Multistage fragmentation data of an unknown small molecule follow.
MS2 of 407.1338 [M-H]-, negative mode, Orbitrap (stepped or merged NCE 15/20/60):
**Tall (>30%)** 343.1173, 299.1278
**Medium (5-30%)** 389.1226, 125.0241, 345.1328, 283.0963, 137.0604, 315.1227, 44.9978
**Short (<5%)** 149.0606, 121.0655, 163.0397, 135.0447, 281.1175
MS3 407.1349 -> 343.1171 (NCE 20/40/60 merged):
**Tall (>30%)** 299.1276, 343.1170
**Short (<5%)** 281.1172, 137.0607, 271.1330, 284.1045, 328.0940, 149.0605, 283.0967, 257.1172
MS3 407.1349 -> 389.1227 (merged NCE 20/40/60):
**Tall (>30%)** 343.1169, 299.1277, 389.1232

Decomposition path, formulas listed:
C20H23O9- -(CH4O3)-> C19H19O6-
C20H23O9- -(H2O)-> C20H21O8-
FORMULA	C20H24O9
SMILES	C=C1C(O)C2(O)OCC34C(CC5C(C)=CC(=O)C(O)C5(C)C23)OC(=O)C(O)C14O
NAME	Eurycomanone
